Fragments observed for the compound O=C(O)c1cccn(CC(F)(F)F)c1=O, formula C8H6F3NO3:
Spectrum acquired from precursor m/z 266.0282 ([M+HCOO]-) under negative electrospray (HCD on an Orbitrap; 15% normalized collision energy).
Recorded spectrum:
Product m/z: 222.0377,220.0220,176.0322,156.0261,44.9978
rel_int: 4,92,100,7,41
label: C8H7F3NO3-,C8H5F3NO3-,C7H5F3NO-,C7H4F2NO-,CHO2-
